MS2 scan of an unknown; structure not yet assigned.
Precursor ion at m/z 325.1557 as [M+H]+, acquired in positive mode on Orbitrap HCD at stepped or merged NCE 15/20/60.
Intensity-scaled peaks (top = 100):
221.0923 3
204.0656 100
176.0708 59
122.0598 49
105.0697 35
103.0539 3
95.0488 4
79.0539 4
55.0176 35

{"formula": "C19H20N2O3", "smiles": "N(C(=O)CN1C(=O)CCOc2ccccc21)C(C)c1ccccc1", "name": "2-(4-oxo-2,3-dihydro-1,5-benzoxazepin-5-yl)-N-[(1S)-1-phenylethyl]acetamide"}
